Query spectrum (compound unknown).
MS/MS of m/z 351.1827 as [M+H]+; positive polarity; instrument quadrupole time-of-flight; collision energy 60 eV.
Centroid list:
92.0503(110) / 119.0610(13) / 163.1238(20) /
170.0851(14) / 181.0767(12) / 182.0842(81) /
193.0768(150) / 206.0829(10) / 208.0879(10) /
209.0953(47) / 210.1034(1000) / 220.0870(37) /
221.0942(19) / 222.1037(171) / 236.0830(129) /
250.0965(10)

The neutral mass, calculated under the [M+H]+ assumption, is 351.1827 - 1.0073 = 350.1754 Da.
43 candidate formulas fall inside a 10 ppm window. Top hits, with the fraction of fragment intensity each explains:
C17H23FN4O3 0.0 ppm, 94%
C20H22N4O2 +3.3 ppm, 100%
C12H26N6O4S +5.1 ppm, 99%
C13H19FN10O +7.7 ppm, 100%
Equal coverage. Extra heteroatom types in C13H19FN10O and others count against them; C20H22N4O2 stands (+3.3 ppm, RDBE 12).
Annotated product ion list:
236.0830 C14H10N3O+, loss of C6H13NO
222.1037 C14H12N3+, loss of C6H11NO2
220.0870 C14H10N3+, loss of C6H13NO2
210.1034 C13H12N3+, loss of C7H11NO2
193.0768 C13H9N2+, loss of C7H14N2O2
182.0842 C12H10N2+, loss of C8H13N2O2
92.0503 C6H6N+, loss of C14H17N3O2
Possible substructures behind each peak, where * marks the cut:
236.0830 *C(=O)Nc1cccc(-c2nc3ccccc3[nH]2)c1
210.1034 *Nc1cccc(-c2nc3ccccc3[nH]2)c1
193.0768 *c1cccc(-c2nc3ccccc3[nH]2)c1
92.0503 *Nc1cccc(*)c1
These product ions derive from CC(C)(C)C(=O)NCC(=O)Nc1cccc(-c2nc3ccccc3[nH]2)c1, molecular formula C20H22N4O2.
